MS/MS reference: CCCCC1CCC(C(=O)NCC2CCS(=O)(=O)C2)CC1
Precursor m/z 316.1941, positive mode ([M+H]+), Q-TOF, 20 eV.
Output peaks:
{69.070   4 = C5H9+; 81.070   12 = C6H9+; 83.086   94 = C6H11+; 97.101   33 = C7H13+; 139.149   100 = C10H19+; 150.059   23 = C5H12NO2S+; 167.144   20 = C11H19O+; 316.195   62 = C16H30NO3S+}
Ion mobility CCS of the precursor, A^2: 184.1
